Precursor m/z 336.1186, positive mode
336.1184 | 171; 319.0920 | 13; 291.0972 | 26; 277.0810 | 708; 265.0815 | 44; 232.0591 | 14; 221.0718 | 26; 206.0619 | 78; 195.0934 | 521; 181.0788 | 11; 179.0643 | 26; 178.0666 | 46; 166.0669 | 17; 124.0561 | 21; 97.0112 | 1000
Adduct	[M+H]+
Neutral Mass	335.1104
Formula	C16H18FN3O2S
Precursor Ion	C16H19FN3O2S+
Fragments	277.0810 C14H14FN2OS+; 265.0815 C13H14FN2OS+; 206.0619 C11H9FNO2+; 195.0934 C10H12FN2O+; 178.0666 C10H9FNO+
Smiles	NC(=O)CCN(CC(=O)NCc1cccs1)c1ccc(F)cc1
Instrument	Bruker timsTOF Pro 2
Collision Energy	20 eV
Ccs	177.8
